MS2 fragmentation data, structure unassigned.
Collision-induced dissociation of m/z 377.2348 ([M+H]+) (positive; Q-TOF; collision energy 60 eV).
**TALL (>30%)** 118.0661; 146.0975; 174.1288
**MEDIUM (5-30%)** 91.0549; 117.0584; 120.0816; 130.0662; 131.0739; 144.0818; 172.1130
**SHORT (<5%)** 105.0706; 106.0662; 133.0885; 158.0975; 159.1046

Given [M+H]+, one obtains M = 377.2348 - 1.0073 = 376.2275 Da.
Accurate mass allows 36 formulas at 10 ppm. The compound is C23H28N4O (+3.2 ppm, 12 rings plus double bonds).
Candidate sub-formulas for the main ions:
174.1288 C12H16N+, loss of C11H13N3O
146.0975 C10H12N+, loss of C13H17N3O
131.0739 C9H9N+, loss of C14H20N3O
118.0661 C8H8N+, loss of C15H21N3O
91.0549 C7H7+, loss of C16H22N4O; benzyl/tropylium
What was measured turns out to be CC(C(=O)Nc1cccc(C#N)c1)N(C)Cc1ccccc1N1CCCCC1, i.e. C23H28N4O.
